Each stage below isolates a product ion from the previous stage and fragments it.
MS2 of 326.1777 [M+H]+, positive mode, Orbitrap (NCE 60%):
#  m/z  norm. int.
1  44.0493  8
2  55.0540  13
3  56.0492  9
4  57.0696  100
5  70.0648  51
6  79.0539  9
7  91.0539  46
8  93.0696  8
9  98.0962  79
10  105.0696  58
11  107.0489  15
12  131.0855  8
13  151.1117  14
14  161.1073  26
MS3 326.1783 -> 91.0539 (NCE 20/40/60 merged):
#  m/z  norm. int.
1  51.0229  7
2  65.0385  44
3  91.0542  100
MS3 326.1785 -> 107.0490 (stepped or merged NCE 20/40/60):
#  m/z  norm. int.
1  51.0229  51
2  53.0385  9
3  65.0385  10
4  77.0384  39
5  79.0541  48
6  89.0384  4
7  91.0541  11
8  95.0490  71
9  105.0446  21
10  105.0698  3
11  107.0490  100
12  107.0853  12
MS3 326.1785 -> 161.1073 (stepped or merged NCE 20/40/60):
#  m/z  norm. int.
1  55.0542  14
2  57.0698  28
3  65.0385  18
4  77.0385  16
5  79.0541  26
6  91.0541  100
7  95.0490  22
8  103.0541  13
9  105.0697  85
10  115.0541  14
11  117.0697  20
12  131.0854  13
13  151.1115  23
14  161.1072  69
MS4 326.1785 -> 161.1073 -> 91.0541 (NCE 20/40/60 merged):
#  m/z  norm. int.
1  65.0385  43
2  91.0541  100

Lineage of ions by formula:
C17H28NO3S+ -(C10H21NO3S)-> C7H7+
C17H28NO3S+ -(C10H21NO2S)-> C7H7O+
formula	C17H27NO3S
smiles	COc1ccc(S(=O)(=O)N2CCCCCC2)cc1C(C)(C)C
